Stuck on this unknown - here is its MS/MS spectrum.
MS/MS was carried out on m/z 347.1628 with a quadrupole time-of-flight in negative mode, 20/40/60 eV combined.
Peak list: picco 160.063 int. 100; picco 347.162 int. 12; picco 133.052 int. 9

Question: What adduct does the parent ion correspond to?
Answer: [M-H]-
Question: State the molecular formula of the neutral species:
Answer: C19H20N6O
Question: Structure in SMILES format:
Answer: O=C(Nc1cnn(-c2ncccn2)c1)NC(c1ccccc1)C1CCC1
